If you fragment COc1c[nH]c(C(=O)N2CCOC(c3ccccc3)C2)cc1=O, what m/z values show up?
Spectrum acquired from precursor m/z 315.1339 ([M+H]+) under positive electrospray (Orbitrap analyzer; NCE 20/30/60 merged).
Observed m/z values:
STRONG (>30%): 142.049, 315.134, 195.076, 170.045. MEDIUM (5-30%): 146.096, 129.070, 297.123. WEAK (<5%): 117.069, 244.097, 151.050, 152.034, 124.039, 128.062, 91.054, 105.070.
